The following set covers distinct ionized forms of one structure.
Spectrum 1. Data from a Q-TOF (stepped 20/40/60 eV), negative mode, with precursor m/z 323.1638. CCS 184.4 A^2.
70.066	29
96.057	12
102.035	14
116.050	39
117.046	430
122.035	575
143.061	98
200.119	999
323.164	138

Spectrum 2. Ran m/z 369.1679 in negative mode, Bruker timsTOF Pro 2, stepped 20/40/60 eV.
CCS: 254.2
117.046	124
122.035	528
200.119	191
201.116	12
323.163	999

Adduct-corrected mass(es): 324.1711 from 323.1638 as [M-H]-; 324.1697 from 369.1679 as [M+HCOO]-.
{"formula": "C17H20N6O", "fragments": "from the [M+HCOO]- precursor, 323.163 C17H19N6O-; 200.119 C12H14N3-; 122.035 C5H4N3O-; 117.046 C7H5N2-", "name": "4-(2-cyanophenyl)-N-[(1H-pyrazol-3-yl)methyl]-1,4-diazepane-1-carboxamide", "smiles": "N#Cc1ccccc1N1CCCN(C(=O)NCc2cc[nH]n2)CC1"}
